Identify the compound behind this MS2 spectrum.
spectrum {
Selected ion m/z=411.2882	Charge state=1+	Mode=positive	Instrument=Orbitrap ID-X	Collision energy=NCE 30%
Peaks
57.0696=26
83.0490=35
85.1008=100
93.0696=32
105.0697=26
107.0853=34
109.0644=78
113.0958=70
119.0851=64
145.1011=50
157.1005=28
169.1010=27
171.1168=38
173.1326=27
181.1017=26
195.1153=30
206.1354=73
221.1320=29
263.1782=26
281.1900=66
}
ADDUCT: [M+H]+
FORMULA: C27H38O3
SMILES: C1CC2C(CCC3(C)C2CCC3(C#C)OC(=O)CCCCCC)C2CCC(=O)C=C12
NAME: norethisteroneenanthate
